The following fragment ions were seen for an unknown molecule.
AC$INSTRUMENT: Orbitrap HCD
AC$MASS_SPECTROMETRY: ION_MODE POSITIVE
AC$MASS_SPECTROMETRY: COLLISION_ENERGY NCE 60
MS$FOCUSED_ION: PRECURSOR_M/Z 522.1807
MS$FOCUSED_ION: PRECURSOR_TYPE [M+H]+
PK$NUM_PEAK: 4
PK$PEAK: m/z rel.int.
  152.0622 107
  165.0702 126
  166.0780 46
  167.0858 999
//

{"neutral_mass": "521.1717", "fragments": "167.0858 C13H11+; 166.0780 C13H10+; 165.0702 C13H9+", "formula": "C28H28ClN3O5", "rdbe": "16", "smiles": "O=C(COCC(=O)Nc1ccc(Cl)cc1C(=O)O)N1CCN(C(c2ccccc2)c2ccccc2)CC1"}
